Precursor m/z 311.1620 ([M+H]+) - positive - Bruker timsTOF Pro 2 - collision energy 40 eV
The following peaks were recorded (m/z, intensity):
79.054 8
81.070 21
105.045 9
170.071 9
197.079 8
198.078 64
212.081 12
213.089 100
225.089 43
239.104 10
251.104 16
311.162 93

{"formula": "C16H18N6O", "smiles": "CC1COC(CNc2ccc3nnc(-c4cccnc4)n3n2)C1"}
